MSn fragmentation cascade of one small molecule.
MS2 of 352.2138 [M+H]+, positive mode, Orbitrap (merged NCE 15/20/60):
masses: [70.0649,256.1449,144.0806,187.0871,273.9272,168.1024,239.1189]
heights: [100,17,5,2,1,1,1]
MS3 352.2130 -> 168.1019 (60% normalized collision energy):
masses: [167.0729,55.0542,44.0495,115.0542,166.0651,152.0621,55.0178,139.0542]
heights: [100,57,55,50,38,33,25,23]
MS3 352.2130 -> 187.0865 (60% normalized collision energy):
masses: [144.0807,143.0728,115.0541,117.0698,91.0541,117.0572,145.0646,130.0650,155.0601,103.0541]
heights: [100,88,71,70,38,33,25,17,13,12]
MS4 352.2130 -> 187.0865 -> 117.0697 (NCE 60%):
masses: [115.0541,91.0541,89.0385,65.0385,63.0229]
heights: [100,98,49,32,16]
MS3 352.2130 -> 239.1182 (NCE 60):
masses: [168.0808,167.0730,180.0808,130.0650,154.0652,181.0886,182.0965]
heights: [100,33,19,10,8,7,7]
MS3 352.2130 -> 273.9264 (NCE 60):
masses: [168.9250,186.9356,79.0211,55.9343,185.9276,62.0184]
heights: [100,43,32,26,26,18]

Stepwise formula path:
C20H26N5O+ -(C13H14N)-> C7H12N4O+
C20H26N5O+ -(C9H15N3)-> C11H11N2O+
C20H26N5O+ -(C5H11N3)-> C15H15N2O+
1. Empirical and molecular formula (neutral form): C20H25N5O
2. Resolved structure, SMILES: Cc1n[nH]c(C)c1C1CCCN1C(=O)NCCc1c[nH]c2ccccc12
